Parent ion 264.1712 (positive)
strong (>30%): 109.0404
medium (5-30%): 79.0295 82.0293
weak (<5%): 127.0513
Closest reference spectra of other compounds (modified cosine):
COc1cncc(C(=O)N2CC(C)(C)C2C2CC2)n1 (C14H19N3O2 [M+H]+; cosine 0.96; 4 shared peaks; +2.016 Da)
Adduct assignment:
[M+H]+
Monoisotopic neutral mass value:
263.1634
Suggest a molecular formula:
C14H21N3O2
MS2 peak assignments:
109.0404 C5H5N2O+, 79.0295 C4H3N2+
The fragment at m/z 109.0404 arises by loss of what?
C9H17NO
Output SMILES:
C1N(C(=O)c2cncc(OC)n2)C(C(C)C)C1(C)C
MS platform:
Bruker timsTOF Pro 2
Which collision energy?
60 eV
Collision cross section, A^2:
161.0
